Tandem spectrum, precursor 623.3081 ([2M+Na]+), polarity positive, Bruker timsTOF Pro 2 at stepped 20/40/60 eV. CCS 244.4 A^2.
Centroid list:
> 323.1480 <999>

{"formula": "C16H20N4O2", "fragments": "323.1480 C16H20N4NaO2+"}
